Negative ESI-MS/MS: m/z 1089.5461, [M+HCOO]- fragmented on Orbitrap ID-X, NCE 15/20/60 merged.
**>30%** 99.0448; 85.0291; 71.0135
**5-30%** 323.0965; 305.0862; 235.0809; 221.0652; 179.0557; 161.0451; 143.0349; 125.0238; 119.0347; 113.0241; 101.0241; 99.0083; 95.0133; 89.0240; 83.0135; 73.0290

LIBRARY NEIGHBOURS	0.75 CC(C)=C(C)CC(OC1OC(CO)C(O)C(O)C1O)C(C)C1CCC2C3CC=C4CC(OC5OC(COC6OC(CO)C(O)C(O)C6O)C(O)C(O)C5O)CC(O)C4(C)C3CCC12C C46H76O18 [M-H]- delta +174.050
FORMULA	C52H84O21
FRAGMENTS	323.0965 C12H19O10-, 101.0241 C4H5O3-, 99.0448 C5H7O2-, 85.0291 C4H5O2-, 71.0135 C3H3O2-
DIAGNOSTIC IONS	113.0241 = hexuronic-acid or hexose ring fragment
RDBE	11
CLASS	Lipids and lipid-like molecules > Steroids and steroid derivatives > Steroidal glycosides
NP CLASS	Terpenoids; Steroids; Pregnane steroids
SMILES	CC=C(C)C(=O)OC1C(C)OC(OC2C(C)OC(OC3CCC4(C)C(=CCC5C4CCC4(C)C(C(C)OC6OC(COC7OC(CO)C(O)C(O)C7O)C(O)C(O)C6O)CCC54O)C3)CC2OC)C(O)C1OC
NAME	Hoodigoside O
